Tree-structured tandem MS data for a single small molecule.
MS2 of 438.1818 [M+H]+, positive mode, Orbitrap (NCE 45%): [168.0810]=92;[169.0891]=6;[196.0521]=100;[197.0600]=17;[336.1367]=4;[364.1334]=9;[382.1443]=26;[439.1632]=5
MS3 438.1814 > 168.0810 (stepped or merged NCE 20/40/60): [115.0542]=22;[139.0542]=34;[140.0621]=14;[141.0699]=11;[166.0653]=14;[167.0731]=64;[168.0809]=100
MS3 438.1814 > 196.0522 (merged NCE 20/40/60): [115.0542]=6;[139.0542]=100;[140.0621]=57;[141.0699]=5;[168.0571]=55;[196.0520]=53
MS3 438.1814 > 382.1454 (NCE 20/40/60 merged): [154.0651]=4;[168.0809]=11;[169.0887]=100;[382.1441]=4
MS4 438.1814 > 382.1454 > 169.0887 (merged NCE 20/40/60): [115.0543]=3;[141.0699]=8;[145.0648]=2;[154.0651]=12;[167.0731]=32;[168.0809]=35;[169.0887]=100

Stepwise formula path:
C27H24N3O3+ -(C15H14N2O3)-> C12H10N+
C27H24N3O3+ -(C14H16N3O)-> C13H8O2+
C27H24N3O3+ -(C2H4N2)-> C25H20NO3+ -(C13H9O3)-> C12H11N+
{"formula": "C27H23N3O3", "smiles": "CN(Cc1cccc(-c2ccncc2)c1)C(=O)Oc1ccc(-c2ccc(C(N)=O)cc2)cc1"}
